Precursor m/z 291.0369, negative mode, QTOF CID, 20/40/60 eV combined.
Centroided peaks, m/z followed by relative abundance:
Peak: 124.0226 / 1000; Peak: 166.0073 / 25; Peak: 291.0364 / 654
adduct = [M-H]-
candidate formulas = C14H13ClN2OS (+1.6 ppm), C6H17ClN4O3S2 (+3.8 ppm), C11H11ClF6 (-4.0 ppm), C13H10FN2O3P (+9.8 ppm); 68 CHNOPSFCl formulas within 10 ppm
formula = C14H13ClN2OS
name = N-(2-chloro-6-methylphenyl)-2-cyclopropyl-1,3-thiazole-5-carboxamide
smiles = Cc1cccc(Cl)c1NC(=O)c1cnc(C2CC2)s1
